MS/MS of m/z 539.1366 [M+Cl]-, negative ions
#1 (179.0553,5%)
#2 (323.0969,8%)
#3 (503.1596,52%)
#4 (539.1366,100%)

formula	C18H32O16
fragments	503.1596 C18H31O16-, 323.0969 C12H19O10-, 179.0553 C6H11O6-
class	Carbohydrates and carbohydrate conjugates
groups	alcohol; glycoside
name	Melezitose
smiles	O1C(CO)C(O)C(O)C(O)C1OC1C(O)C(CO)OC1(CO)OC1OC(CO)C(O)C(O)C1O
instrument	Orbitrap ID-X
collision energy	NCE 20%
